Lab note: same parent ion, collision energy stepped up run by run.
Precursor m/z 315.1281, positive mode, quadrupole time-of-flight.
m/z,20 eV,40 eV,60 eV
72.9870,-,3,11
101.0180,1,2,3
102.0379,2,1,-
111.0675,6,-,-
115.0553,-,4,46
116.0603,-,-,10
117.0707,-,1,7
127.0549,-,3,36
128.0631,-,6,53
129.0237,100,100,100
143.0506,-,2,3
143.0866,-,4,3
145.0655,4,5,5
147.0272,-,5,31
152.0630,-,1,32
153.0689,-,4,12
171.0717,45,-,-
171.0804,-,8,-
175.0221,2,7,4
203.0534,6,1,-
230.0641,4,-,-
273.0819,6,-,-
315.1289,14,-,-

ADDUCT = [M+H]+
FRAGMENTS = 171.0717 C6H11N4S+; 152.0630 C12H8+; 129.0237 C3H5N4S+; 128.0631 C10H8+; 127.0549 C10H7+; 115.0553 C9H7+
FORMULA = C16H18N4OS
SMILES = CC(C)n1nnnc1SCCOc1cccc2ccccc12
